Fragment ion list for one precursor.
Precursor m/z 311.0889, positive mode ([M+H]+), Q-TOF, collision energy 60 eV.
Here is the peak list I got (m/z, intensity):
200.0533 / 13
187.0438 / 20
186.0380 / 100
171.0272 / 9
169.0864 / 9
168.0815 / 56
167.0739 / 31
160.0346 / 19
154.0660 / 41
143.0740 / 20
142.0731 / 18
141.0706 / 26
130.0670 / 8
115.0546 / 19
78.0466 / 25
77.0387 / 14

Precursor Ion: C14H19N2O2S2+
Diagnostic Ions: 77.0387 = phenyl
Formula: C14H18N2O2S2
Smiles: Cc1ccc(S(=O)(=O)Nc2cccc(CN(C)C)c2)s1
Name: N-{3-[(dimethylamino)methyl]phenyl}-5-methylthiophene-2-sulfonamide
